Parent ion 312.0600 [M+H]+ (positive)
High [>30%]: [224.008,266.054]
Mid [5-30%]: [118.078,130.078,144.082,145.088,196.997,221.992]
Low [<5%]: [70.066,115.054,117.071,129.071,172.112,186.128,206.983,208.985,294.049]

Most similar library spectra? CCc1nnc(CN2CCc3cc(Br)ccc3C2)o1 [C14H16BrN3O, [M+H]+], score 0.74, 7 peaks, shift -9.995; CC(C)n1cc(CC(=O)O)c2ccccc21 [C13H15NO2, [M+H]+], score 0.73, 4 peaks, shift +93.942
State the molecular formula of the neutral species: C14H18BrNO2
Precursor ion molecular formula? C14H19BrNO2+
What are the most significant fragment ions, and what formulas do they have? 266.054 C13H17BrN+; 224.008 C10H11BrN+; 144.082 C10H10N+
From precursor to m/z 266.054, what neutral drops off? CH2O2
What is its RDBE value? 6
Putative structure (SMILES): Cc1cc(Br)c2c(c1)CN(C(=O)C(C)(C)O)CC2
MS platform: Bruker timsTOF Pro 2
Collision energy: 40 eV
Collision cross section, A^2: 164.0
